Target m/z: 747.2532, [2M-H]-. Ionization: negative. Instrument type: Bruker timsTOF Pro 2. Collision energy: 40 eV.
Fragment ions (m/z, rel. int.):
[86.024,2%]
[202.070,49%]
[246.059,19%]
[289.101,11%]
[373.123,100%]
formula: C19H22N2O4S
smiles: CCc1ccc(-c2nc(C)c(C(=O)N3CCOC(CC(=O)O)C3)s2)cc1
